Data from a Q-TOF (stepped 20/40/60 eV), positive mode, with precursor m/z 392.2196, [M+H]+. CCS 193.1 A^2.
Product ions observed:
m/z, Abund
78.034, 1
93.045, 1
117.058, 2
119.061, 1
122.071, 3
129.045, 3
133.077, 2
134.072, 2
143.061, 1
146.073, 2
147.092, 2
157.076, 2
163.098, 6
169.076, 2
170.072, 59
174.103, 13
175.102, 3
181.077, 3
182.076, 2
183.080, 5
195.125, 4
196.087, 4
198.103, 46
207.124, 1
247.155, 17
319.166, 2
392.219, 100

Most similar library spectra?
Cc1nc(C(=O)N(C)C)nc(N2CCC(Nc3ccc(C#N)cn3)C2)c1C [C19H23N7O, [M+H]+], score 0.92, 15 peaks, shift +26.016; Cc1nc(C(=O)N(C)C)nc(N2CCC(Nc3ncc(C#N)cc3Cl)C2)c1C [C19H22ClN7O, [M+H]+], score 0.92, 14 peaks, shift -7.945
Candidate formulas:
C21H25N7O (+0.7 ppm), C20H30ClN5O (-4.0 ppm), C20H32F3NOS (-8.6 ppm), C19H32F2NO3P (+9.0 ppm), C14H32ClF2N5O3 (-9.8 ppm); 57 CHNOPSFCl formulas within 10 ppm
Which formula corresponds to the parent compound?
C21H25N7O
PRECURSOR_FORMULA:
C21H26N7O+
What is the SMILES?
Cc1nc(C(=O)N(C)C)nc(N2CCC(Nc3nccc4ccncc34)C2)c1C
Q: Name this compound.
N,N,4,5-tetramethyl-6-[(3R)-3-[(2,7-naphthyridin-1-yl)amino]pyrrolidin-1-yl]pyrimidine-2-carboxamide
